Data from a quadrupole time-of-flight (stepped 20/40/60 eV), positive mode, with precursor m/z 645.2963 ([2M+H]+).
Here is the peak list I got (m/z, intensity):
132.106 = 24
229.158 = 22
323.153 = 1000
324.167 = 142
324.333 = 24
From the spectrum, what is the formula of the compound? C17H23ClN2O2. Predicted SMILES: O=C(C1CCCN1)N1CCCC(COc2ccccc2Cl)C1.
